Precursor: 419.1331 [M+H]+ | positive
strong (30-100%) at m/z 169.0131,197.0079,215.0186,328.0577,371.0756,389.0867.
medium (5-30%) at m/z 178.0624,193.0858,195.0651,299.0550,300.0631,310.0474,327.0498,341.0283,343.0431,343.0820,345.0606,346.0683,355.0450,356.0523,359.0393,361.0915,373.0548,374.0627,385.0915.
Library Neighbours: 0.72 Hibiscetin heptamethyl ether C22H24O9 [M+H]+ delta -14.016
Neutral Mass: 418.1264
Formula: C21H22O9
Precursor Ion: C21H23O9+
Smiles: COc1cc(-c2cc(=O)c3c(O)c(OC)c(OC)c(OC)c3o2)cc(OC)c1OC
Name: Gardenin A
Instrument: Orbitrap ID-X
Collision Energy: NCE 60
